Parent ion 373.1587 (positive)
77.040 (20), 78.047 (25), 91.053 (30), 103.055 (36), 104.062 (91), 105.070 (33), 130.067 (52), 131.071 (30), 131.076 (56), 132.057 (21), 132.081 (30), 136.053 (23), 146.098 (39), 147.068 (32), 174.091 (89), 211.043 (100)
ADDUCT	[M+H]+
CANDIDATE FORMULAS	C20H24N2O3S (+1.8 ppm), C15H19F3N6O2 (-2.0 ppm), C18H21FN6S (-4.9 ppm), C17H20N6O4 (-8.5 ppm); 96 CHNOPSFCl formulas within 10 ppm
FORMULA	C20H24N2O3S
FRAGMENTS	211.043 C10H11O3S+; 174.091 C11H12NO+; 147.068 C9H9NO+; 146.098 C10H12N+; 132.081 C9H10N+; 105.070 C8H9+; 104.062 C8H8+; 103.055 C8H7+
SMILES	CCc1ccc(C(=O)N2CCN(C)c3ccccc3C2)cc1S(C)(=O)=O
INSTRUMENT	Bruker timsTOF Pro 2
COLLISION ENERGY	60 eV
CCS	187.1
